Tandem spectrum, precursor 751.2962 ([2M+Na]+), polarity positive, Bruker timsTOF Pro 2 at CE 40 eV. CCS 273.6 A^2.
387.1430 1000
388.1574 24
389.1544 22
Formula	C20H20N4O3
Fragments	387.1430 C20H20N4NaO3+
